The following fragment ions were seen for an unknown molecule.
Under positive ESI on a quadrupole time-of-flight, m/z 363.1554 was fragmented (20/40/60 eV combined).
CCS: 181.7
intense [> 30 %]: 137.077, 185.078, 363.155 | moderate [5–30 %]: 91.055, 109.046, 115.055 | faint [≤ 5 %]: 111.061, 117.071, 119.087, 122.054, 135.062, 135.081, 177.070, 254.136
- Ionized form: [M+H]+
- Monoisotopic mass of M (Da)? 362.1476
- What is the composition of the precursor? C16H25F2N2O3S+
- Fragment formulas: 185.078 C10H11F2O+
- Give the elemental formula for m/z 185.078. C10H11F2O+
- Which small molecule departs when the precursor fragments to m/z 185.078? C6H14N2O2S
- Provide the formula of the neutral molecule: C16H24F2N2O3S
- What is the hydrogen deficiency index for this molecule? 5
- Notes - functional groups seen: tertiary amine, sulfonamide, benzene ring, pyrrolidine
- Enter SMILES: CCNS(=O)(=O)C1CCN(Cc2cc(C)c(C)cc2OC(F)F)C1
